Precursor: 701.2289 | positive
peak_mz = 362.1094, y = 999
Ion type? [2M+Na]+
Based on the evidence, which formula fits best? C16H16F3N3O2
MS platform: Bruker timsTOF Pro 2
Energy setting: 20 eV
Collision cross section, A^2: 249.9
